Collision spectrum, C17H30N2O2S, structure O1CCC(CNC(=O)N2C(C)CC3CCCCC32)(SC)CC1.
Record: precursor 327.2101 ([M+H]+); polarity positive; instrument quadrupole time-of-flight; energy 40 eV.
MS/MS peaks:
67.055 (14%)
79.054 (10%)
81.070 (100%)
95.086 (11%)
97.065 (14%)
123.081 (8%)
123.117 (57%)
138.128 (5%)
166.123 (92%)
CCS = 181.0
